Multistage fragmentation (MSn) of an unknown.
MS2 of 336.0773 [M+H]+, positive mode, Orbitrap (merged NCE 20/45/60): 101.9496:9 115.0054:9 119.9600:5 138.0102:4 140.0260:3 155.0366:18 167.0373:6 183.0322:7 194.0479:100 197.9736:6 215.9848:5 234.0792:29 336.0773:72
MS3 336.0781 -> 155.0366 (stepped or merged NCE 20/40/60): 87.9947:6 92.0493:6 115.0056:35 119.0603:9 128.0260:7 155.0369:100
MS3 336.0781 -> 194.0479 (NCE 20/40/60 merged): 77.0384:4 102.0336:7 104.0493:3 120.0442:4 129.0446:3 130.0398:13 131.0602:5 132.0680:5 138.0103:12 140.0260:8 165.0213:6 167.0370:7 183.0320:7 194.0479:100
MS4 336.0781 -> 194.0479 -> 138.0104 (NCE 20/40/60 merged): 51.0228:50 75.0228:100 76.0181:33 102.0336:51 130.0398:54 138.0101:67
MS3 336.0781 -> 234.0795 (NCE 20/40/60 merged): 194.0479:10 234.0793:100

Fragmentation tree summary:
C15H16Cl2N5+ -(C8H8ClN3)-> C7H8ClN2+
C15H16Cl2N5+ -(C6H7ClN2)-> C9H9ClN3+ -(C2H4N2)-> C7H5ClN+
C15H16Cl2N5+ -(C3H3ClN2)-> C12H13ClN3+
What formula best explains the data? C15H15Cl2N5
Report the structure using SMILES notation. Cc1nc(N2CC(Cn3cc(Cl)cn3)C2)c(C#N)c(C)c1Cl
